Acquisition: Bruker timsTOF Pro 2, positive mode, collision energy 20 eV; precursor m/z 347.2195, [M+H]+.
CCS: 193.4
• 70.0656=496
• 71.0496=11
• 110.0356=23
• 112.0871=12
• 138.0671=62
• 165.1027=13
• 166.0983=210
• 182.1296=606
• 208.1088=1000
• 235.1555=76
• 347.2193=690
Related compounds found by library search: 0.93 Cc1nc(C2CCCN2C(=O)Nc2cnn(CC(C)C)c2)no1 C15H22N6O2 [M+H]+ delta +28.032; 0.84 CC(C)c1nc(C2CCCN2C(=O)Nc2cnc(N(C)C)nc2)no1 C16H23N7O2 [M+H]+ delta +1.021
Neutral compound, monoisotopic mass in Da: 346.2117
Formula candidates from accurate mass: C17H26N6O2 (+1.4 ppm), C16H30F4O3 (-2.6 ppm), C14H27F5N4 (-9.7 ppm); 28 CHNOPSFCl formulas within 10 ppm
Elemental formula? C17H26N6O2
Best-matching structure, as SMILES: CC(C)Cn1cc(NC(=O)N2CCCC2c2noc(C(C)C)n2)cn1
